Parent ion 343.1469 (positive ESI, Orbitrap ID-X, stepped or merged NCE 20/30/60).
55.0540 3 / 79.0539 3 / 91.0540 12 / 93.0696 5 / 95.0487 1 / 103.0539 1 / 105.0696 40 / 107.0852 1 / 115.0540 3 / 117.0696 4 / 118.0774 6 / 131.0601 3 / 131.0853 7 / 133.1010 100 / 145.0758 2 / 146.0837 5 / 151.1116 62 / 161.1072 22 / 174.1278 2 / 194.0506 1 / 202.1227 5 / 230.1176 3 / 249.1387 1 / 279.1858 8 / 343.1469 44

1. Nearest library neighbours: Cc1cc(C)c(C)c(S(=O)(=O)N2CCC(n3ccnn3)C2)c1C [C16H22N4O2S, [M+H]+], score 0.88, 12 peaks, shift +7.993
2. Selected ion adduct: [M+H]+
3. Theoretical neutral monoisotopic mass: 342.1402
4. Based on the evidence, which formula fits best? C19H22N2O2S
5. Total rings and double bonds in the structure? 10
6. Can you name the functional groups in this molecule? benzene ring; imidazole
7. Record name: 5,6-dimethyl-1-[(2,3,5,6-tetramethylphenyl)sulfonyl]-1H-benzimidazole
8. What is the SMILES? Cc1cc2ncn(S(=O)(=O)c3c(C)c(C)cc(C)c3C)c2cc1C
